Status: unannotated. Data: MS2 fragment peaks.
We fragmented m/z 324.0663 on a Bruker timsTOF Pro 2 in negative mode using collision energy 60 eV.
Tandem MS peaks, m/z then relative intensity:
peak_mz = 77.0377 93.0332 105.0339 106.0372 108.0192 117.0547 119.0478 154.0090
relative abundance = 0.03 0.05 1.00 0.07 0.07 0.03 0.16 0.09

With [M-H]- as the ion type, we get M = 324.0663 + 1.0073 = 325.0736.
Accurate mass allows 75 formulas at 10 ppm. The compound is C13H15N3O5S (+1.0 ppm, 8 rings plus double bonds).
Fragment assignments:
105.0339 C7H5O-, loss of C6H9N3O4S
77.0377 C6H5-, loss of C7H9N3O5S
Annotated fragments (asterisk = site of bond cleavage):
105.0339 *c1ccc(OC)c(*)c1
It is 2-{4-methoxy-3-[(1-methyl-1H-pyrazol-4-yl)sulfamoyl]phenyl}acetic acid, C13H15N3O5S; SMILES string COc1ccc(CC(=O)O)cc1S(=O)(=O)Nc1cnn(C)c1.
